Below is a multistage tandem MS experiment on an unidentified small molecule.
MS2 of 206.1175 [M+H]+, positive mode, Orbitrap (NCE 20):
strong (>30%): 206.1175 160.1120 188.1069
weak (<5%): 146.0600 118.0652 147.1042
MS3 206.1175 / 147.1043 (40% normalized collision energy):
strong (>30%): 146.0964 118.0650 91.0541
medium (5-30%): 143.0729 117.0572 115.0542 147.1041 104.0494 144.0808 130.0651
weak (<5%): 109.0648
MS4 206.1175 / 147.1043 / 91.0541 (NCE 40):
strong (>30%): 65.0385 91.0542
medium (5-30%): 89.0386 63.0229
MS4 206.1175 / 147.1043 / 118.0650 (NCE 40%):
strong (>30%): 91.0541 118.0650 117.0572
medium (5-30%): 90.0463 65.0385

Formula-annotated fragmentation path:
C12H16NO2+, minus C2H3O2 gives C10H13N+, minus C3H6N gives C7H7+
C12H16NO2+, minus C2H3O2 gives C10H13N+, minus C2H5 gives C8H8N+
{"formula": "C12H15NO2", "smiles": "O=C(O)Cc1ccccc1N1CCCC1"}
